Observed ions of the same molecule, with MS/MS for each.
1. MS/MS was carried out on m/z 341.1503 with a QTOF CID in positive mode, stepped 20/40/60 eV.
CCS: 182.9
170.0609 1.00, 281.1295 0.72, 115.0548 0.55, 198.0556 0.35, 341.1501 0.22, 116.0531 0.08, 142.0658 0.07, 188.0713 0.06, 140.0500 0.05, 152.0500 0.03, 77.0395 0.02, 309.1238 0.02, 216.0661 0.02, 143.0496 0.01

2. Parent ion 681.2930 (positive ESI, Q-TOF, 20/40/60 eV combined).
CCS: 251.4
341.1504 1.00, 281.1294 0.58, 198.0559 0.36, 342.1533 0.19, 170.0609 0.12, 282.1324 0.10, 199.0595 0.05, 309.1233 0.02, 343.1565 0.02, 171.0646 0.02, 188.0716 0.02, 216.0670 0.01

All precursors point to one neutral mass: 340.1430 from 341.1503 as [M+H]+, 340.1429 from 681.2930 as [2M+H]+.
Question: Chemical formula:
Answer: C19H20N2O4
Question: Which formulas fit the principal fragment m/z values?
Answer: from the [M+H]+ precursor, 281.1295 C17H17N2O2+, 198.0556 C12H8NO2+, 188.0713 C11H10NO2+, 170.0609 C11H8NO+, 142.0658 C10H8N+
Question: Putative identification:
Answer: methyl (2S)-2-methyl-1-(5-phenoxypyridine-2-carbonyl)pyrrolidine-2-carboxylate
Question: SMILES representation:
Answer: COC(=O)C1(C)CCCN1C(=O)c1ccc(Oc2ccccc2)cn1
